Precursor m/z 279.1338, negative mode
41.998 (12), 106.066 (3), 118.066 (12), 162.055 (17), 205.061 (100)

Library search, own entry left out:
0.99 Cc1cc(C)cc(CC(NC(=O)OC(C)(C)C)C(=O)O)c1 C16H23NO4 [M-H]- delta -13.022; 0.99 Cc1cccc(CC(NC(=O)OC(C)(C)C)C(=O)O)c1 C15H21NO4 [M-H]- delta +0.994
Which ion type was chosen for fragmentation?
[M-H]-
Monoisotopic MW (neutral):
280.1423
What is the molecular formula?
C14H20N2O4
Characteristic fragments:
41.998 = cyanate
Count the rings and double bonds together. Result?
6
Substructures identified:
carboxylic acid; aniline nitrogen; carbamate; benzene ring
Inferred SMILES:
CC(C)(C)OC(=O)NC(Cc1cccc(N)c1)C(=O)O
Instrument:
Orbitrap ID-X
Collision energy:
stepped or merged NCE 15/20/60
